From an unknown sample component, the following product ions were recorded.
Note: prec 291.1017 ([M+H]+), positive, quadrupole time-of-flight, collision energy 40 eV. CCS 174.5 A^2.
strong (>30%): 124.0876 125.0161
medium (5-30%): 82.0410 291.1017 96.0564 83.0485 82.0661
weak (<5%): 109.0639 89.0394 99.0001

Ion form [M+H]+; neutral M computed as 291.1017 - 1.0073 = 290.0944.
Formula: C14H15ClN4O, +3.4 ppm, RDBE 9 (one of 45 candidates at 10 ppm).
Annotated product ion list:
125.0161 C7H6Cl+, loss of C7H10N4O; chlorobenzyl
124.0876 C6H10N3+, loss of C8H6ClNO
96.0564 C4H6N3+, loss of C10H10ClNO
82.0410 C3H4N3+, loss of C11H12ClNO
Bond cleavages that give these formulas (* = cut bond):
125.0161 *Cc1ccc(Cl)cc1
124.0876 *c1nnc2n1CCCC2
Taken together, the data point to O=C(NCc1ccc(Cl)cc1)c1nnc2n1CCCC2 (C14H15ClN4O).
